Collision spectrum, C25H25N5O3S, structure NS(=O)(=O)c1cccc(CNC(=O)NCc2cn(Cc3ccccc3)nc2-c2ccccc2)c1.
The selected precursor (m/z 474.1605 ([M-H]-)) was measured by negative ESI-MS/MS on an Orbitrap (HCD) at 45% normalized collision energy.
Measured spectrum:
pic 41.9981 intensité 8.0 CNO-, pic 78.9729 intensité 2.0 HNO2S-, pic 79.9806 intensité 11.5 H2NO2S-, pic 92.0500 intensité 2.4, pic 121.0766 intensité 26.4 C7H9N2-, pic 130.0654 intensité 2.2, pic 147.0558 intensité 6.2 C8H7N2O-, pic 156.0119 intensité 13.2 C6H6NO2S-, pic 183.0226 intensité 21.6 C7H7N2O2S-, pic 185.0383 intensité 100.0 C7H9N2O2S-, pic 211.0175 intensité 79.6 C8H7N2O3S-, pic 233.1075 intensité 6.3
